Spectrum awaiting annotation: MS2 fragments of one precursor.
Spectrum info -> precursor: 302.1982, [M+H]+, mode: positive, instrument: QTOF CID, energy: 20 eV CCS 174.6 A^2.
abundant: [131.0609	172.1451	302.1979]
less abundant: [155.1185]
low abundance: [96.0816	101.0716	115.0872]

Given [M+H]+, one obtains M = 302.1982 - 1.0073 = 301.1909 Da.
Exam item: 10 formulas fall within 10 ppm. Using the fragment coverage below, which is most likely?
C13H24FN5O2 -1.6 ppm, 67%
C16H23N5O +2.2 ppm, 100%
C14H28N3O2P -3.3 ppm, 67%
C15H28ClN3O -3.9 ppm, 67%
C13H27N5OS -9.0 ppm, 67%
Formula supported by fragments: C16H23N5O, +2.2 ppm, RDBE 8.
Interpreting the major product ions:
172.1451 C8H18N3O+, loss of C8H6N2
155.1185 C8H15N2O+, loss of C8H9N3
131.0609 C8H7N2+, loss of C8H17N3O
Likely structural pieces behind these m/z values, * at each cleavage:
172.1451 *NC1CCN(CC(=O)NC)CC1
155.1185 *C1CCN(CC(=O)NC)CC1
131.0609 *Cc1ccc2[nH]cnc2c1
It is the C16H23N5O compound drawn as c1cc2[nH]cnc2cc1CNC1CCN(CC(=O)NC)CC1.
